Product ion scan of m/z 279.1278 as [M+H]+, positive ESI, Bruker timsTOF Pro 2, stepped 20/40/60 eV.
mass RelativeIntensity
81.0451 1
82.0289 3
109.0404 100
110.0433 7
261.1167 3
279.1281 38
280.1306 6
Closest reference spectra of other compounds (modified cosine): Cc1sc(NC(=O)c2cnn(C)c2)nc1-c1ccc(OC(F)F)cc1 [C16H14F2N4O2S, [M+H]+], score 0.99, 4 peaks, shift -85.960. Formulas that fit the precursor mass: C13H24ClO2P (+1.0 ppm), C13H18N4OS (+1.4 ppm), C15H19ClN2O (+6.9 ppm), C14H19N2O2P (+7.6 ppm), C15H16F2N2O (-9.2 ppm); 20 CHNOPSFCl formulas within 10 ppm. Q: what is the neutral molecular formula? C13H18N4OS. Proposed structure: Cn1cc(C(=O)Nc2nc(CC(C)(C)C)cs2)cn1.
